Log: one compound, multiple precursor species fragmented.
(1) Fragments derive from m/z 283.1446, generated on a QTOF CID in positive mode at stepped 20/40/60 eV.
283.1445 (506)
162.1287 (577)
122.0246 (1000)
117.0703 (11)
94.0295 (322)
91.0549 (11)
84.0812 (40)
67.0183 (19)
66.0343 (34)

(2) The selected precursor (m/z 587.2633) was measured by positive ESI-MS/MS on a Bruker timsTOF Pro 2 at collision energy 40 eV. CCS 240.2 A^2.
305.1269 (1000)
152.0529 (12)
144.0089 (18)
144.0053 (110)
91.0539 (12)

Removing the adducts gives 282.1373 from 283.1446 as [M+H]+; 282.1370 from 587.2633 as [2M+Na]+.
{"formula": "C17H18N2O2", "fragments": "from the [2M+Na]+ precursor, 305.1269 C17H18N2NaO2+, 144.0053 C6H3NNaO2+", "smiles": "O=C(c1cccnc1O)N1CCC(c2ccccc2)CC1"}
